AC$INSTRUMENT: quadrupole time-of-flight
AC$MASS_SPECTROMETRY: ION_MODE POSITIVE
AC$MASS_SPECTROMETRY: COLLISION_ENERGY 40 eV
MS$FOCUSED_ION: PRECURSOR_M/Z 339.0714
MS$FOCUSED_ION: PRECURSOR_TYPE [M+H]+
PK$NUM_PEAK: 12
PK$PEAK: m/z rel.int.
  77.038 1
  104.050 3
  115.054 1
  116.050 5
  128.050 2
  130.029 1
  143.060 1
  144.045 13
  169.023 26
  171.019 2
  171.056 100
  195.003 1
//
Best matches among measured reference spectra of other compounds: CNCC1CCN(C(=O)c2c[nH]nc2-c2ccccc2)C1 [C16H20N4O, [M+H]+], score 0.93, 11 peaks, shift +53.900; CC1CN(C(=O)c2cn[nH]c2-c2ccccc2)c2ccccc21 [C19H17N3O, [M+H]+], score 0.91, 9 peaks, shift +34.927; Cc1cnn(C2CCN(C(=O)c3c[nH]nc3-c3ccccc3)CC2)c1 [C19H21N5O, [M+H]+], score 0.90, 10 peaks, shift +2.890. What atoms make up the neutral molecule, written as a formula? C17H11FN4OS. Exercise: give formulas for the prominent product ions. 171.056 C10H7N2O+, 169.023 C7H6FN2S+. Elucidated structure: O=C(Nc1nc2ccc(F)cc2s1)c1c[nH]nc1-c1ccccc1.
